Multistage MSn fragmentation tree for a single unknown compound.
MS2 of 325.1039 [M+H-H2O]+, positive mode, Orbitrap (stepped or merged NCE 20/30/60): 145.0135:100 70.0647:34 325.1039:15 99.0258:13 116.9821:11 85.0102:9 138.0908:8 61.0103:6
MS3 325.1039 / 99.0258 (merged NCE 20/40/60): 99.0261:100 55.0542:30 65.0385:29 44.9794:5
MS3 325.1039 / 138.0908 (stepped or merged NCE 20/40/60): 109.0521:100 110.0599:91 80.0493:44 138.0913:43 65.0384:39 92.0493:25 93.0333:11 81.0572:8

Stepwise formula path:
C15H21N2O2S2+, minus C10H14N2O2S gives C5H7S+
C15H21N2O2S2+, minus C7H9NOS2 gives C8H12NO+
What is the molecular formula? C15H22N2O3S2. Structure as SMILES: C1(O)(CNC(=O)Nc2ccccc2OCC)CSCCSC1.
